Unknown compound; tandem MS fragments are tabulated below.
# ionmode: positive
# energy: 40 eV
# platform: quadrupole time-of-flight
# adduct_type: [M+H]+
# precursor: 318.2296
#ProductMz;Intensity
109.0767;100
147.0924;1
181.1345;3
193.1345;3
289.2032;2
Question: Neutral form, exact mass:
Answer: 317.2216
Question: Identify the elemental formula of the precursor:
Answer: C17H28N5O+
Question: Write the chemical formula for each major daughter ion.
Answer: 193.1345 C11H17N2O+; 181.1345 C10H17N2O+; 109.0767 C6H9N2+
Question: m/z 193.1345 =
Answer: C11H17N2O+
Question: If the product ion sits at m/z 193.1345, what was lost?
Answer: C6H11N3
Question: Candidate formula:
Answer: C17H27N5O
Question: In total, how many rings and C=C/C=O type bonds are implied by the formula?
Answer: 7
Question: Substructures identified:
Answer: secondary amine, pyrazole
Question: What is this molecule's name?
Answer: [(1,4-dimethyl-1H-pyrazol-5-yl)methyl]({[(2R,3S)-2-(1-ethyl-1H-pyrazol-5-yl)oxan-3-yl]methyl})amine
Question: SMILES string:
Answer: c1(CNCC2CCCOC2c2ccnn2CC)c(C)cnn1C
